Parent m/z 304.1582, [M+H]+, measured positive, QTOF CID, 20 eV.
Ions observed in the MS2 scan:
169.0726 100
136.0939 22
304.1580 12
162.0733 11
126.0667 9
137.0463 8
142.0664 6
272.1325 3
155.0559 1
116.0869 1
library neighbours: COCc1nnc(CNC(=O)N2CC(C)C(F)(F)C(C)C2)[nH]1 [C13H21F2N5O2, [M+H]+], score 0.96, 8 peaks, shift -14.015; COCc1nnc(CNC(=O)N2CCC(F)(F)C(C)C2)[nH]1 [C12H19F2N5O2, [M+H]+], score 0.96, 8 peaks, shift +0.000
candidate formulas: C12H19F2N5O2 (+0.8 ppm), C15H21N5S (-2.8 ppm), C11H23F2NO6 (+5.2 ppm), C15H26FNS2 (+6.1 ppm), C12H22FN5OS (-6.6 ppm); 20 CHNOPSFCl formulas within 10 ppm
formula: C12H19F2N5O2
groups: methoxy; urea; piperidine
name: 4,4-difluoro-N-{[5-(methoxymethyl)-4H-1,2,4-triazol-3-yl]methyl}-2-methylpiperidine-1-carboxamide
smiles: COCc1nnc(CNC(=O)N2CCC(F)(F)CC2C)[nH]1
